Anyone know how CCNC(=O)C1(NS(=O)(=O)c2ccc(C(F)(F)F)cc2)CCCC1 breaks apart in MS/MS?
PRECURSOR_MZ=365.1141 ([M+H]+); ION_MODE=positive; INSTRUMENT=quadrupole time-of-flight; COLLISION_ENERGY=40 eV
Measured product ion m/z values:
>30%: 145.026, 292.063, 208.988, 173.032. 5-30%: 140.108, 84.081, 226.016, 95.049, 192.993, 72.045, 163.036. <5%: 208.004, 112.113, 211.005, 82.066.
